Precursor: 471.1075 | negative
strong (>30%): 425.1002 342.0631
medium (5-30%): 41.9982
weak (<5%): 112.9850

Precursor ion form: [M+HCOO]-
Formulas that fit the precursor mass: C21H19ClN4O4 (-0.4 ppm), C13H25F3N2O6S2 (-3.1 ppm), C14H16ClF5N8 (-3.2 ppm); 135 CHNOPSFCl formulas within 5 ppm
Formula: C21H19ClN4O4
Loss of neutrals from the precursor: CH2O2 (formic acid from the adduct) to 425.1002
Any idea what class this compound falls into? Quinoline carboxamides
What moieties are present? amide; methoxy; urea; benzene ring; pyridine; aryl chloride
Please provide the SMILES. c1cc(NC(=O)NC2CC2)c(Cl)cc1Oc1ccnc2cc(OC)c(C(N)=O)cc12
Which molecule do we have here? Lenvatinib
Instrument: Orbitrap ID-X, MSn scans merged into one pseudo-MS2
Collision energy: NCE 15/20/40/60 merged
